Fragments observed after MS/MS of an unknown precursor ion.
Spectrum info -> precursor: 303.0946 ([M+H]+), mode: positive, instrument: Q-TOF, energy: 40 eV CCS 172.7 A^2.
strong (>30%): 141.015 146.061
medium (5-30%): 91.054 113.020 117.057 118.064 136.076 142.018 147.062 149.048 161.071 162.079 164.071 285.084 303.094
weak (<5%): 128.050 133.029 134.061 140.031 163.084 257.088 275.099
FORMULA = C16H12F2N2O2
SMILES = CN1C(=O)Cc2cc(NC(=O)c3cc(F)ccc3F)ccc21
